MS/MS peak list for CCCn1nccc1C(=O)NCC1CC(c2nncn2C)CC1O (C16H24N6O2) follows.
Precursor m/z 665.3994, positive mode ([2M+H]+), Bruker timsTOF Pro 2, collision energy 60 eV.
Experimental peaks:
+++ > 30 %: 333.2044, 315.1929, 162.1032
++ 5–30 %: 297.1820, 273.1469, 205.1100, 180.1134, 137.0716
+ ≤ 5 %: 214.1336, 179.1301, 150.1040
CCS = 250.3
